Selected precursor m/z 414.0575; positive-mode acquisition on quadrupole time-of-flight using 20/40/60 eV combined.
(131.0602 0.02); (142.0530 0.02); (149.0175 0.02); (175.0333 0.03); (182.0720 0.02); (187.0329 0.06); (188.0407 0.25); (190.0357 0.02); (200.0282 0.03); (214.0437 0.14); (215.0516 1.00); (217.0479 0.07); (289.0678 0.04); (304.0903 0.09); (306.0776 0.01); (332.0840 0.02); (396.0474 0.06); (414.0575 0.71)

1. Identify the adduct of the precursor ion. [M+H]+
2. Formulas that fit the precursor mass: C19H15N3O4S2 (-0.4 ppm), C17H16ClNO9 (-2.7 ppm), C15H15N3O9S (-6.5 ppm); 240 CHNOPSFCl formulas within 10 ppm
3. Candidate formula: C19H15N3O4S2
4. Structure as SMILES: Cc1ccc(C(=O)O)cc1S(=O)(=O)Nc1ccc(-c2cn3ccsc3n2)cc1
